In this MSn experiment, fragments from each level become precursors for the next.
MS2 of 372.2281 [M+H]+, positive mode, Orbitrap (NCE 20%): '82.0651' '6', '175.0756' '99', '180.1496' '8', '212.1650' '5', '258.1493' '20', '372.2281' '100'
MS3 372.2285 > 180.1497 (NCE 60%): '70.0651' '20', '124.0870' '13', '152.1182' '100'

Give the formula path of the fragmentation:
C21H30N3O3+ -(C11H12O3)-> C10H18N3+
1. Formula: C21H29N3O3
2. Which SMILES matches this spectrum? C1(c2cccc(C(=O)N3CCC(N4CCN(CC)C4=O)CC3)c2)CCOC1
